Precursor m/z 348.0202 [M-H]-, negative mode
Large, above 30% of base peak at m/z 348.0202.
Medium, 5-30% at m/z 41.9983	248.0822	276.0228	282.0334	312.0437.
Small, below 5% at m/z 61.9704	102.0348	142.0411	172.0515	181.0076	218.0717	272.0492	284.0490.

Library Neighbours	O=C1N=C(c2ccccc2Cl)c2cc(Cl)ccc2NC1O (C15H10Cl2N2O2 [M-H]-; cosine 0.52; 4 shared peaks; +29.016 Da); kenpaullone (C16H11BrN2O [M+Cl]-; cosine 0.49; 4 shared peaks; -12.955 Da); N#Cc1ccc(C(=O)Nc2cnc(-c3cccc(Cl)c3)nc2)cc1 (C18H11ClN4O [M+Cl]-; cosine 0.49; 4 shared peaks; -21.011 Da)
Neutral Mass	349.0288
Candidate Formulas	C14H12N3O4PS (-3.3 ppm), C19H3F4N3 (+3.3 ppm), C8H11F3N3O7P (-3.4 ppm), C15H12ClN3O3S (-3.8 ppm); 55 CHNOPSFCl formulas within 5 ppm
Formula	C15H12ClN3O3S
Neutral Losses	ClH (hydrogen chloride) to 312.0437
Diagnostic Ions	41.9983 = cyanate
Groups	amide, aniline nitrogen, sulfonamide, benzene ring
Smiles	O=C(CCl)Nc1cccc(NC2=NS(=O)(=O)c3ccccc32)c1
Instrument	Orbitrap ID-X
Collision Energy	merged NCE 20/45/60
